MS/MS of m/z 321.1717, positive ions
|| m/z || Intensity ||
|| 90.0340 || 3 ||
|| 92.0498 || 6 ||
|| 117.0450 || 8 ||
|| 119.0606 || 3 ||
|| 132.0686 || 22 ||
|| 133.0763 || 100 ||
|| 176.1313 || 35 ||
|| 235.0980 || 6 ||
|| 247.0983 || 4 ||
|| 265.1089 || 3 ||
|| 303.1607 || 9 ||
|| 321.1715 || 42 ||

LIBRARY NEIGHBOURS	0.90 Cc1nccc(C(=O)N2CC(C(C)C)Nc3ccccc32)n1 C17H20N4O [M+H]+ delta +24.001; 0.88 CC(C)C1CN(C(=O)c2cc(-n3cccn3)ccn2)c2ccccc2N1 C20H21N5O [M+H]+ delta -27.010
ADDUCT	[M+H]+
FORMULA	C19H20N4O
SMILES	c1cc(C#N)c(C)nc1C(=O)N1CC(C(C)C)Nc2ccccc21
INSTRUMENT	Bruker timsTOF Pro 2
COLLISION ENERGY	stepped 20/40/60 eV
CCS	181.6
